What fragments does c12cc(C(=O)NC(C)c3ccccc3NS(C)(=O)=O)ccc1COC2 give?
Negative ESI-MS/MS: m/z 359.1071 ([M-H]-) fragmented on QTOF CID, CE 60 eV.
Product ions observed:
strong (>30%): 116.051
medium (5-30%): 118.066 78.986 162.056 196.044 76.970 91.043 119.051 92.051
weak (<5%): 170.028 196.038 63.962 155.006
CCS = 185.2
